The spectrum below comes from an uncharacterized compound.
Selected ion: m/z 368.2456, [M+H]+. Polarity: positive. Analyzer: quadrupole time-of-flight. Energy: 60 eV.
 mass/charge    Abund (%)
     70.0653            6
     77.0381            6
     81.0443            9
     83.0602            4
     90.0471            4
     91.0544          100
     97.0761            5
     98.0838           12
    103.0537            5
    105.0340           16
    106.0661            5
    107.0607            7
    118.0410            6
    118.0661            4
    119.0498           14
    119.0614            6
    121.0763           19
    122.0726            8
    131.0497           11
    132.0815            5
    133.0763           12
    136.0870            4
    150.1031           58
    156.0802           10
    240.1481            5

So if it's [M+H]+, the molecule itself is 368.2456 - 1.0073 = 367.2383 Da.
At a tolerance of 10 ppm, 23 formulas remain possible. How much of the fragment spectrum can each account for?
C18H30FN5O2 -0.1 ppm, 95%
C19H34N3O2P -1.5 ppm, 95%
C21H29N5O +3.0 ppm, 100%
C18H33N5OS -6.1 ppm, 95%
Since C21H29N5O explains more fragment intensity than any rival, it was chosen (+3.0 ppm, RDBE 10).
Fragment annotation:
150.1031 C8H12N3+, loss of C13H18N2O
121.0763 C7H9N2+, loss of C14H21N3O
119.0498 C8H7O+, loss of C13H23N5
105.0340 C7H5O+, loss of C14H25N5; benzoyl
91.0544 C7H7+, loss of C14H23N5O; benzyl/tropylium
Substructures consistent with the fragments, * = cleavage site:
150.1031 *N1CCCC(c2ccn[nH]2)C1
119.0498 *Cc1ccc(C(*)=O)cc1
105.0340 *C(=O)c1ccc(*)cc1
91.0544 *Cc1ccc(*)cc1
What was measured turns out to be C1CN(Cc2ccc(C(=O)N3CCCC(c4ccn[nH]4)C3)cc2)CCN1C, i.e. C21H29N5O.
